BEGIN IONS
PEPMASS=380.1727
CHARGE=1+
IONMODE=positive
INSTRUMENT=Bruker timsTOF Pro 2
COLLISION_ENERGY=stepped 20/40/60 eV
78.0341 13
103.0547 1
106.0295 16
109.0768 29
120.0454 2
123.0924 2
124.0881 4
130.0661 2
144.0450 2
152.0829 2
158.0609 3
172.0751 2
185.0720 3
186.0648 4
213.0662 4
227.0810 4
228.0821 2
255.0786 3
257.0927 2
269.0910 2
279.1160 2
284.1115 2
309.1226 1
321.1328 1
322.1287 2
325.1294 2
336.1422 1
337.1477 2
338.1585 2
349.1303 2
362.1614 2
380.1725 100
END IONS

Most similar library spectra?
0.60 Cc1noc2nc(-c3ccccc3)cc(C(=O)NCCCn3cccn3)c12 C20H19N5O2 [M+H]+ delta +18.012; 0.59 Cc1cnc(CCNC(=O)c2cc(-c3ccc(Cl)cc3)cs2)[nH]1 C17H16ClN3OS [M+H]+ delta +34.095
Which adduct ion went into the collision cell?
[M+H]+
Molecule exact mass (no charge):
379.1644
Predicted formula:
C20H21N5O3
Q: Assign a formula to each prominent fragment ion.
213.0662 C12H9N2O2+; 109.0768 C6H9N2+; 78.0341 C5H4N+
Connectivity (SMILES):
Cc1noc2nc(-c3cc(C)oc3C)cc(C(=O)Nc3c(C)nn(C)c3C)c12
